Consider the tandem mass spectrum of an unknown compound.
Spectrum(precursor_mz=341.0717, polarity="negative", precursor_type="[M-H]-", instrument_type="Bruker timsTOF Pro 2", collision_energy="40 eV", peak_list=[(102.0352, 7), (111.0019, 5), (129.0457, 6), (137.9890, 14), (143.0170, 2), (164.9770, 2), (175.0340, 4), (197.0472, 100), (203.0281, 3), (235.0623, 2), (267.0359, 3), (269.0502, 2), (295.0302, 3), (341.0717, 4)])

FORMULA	C16H14N4O3S
SMILES	CCOC(=O)Cc1csc(NC(=O)c2cnc3ccccc3n2)n1
